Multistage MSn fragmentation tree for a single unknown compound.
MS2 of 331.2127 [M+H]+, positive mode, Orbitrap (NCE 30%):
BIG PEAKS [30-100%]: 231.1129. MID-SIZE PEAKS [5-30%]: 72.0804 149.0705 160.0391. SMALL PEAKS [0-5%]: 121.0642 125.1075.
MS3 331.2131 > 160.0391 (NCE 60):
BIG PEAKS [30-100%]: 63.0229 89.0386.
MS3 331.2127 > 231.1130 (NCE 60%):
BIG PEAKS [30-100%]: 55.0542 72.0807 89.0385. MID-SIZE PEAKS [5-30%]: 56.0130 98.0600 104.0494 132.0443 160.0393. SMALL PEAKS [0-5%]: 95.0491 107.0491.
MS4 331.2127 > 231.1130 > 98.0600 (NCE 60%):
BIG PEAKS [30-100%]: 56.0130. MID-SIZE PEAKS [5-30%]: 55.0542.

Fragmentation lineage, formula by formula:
C18H27N4O2+ -(C9H21N3)-> C9H6NO2+
C18H27N4O2+ -(C5H12N2)-> C13H15N2O2+ -(C8H7NO)-> C5H8NO+
formula	C18H26N4O2
smiles	O=C(NCc1ccc(C(=O)N2CCN(C)CC2)cc1)N1CCCC1
